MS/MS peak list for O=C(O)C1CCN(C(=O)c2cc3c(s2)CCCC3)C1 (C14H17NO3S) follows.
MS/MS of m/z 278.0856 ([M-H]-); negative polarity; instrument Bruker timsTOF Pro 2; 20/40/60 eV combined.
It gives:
(278.086, 343) C14H16NO3S-; (234.096, 183) C13H16NOS-; (137.044, 999) C8H9S-; (109.013, 78) C6H5S-; (82.997, 35) C4H3S-
CCS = 177.0
